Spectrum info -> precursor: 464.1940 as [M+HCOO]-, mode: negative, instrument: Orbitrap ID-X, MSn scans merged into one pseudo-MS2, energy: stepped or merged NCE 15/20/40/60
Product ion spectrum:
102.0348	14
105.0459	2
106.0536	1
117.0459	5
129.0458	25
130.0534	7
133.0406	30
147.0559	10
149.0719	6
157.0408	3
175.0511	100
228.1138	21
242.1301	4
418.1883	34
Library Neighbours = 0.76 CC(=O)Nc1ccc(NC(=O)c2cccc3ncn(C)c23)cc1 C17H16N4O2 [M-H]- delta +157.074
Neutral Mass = 419.1957
Formula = C23H25N5O3
Neutral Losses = CH2O2 (formic acid from the adduct) to 418.1883
Smiles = CC(=O)Nc1ccc(NC(=O)Cn2nc(C(=O)N3CCCCC3)c3ccccc32)cc1
Name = N-(4-ACETAMIDOPHENYL)-2-[3-(PIPERIDINE-1-CARBONYL)-1H-INDAZOL-1-YL]ACETAMIDE
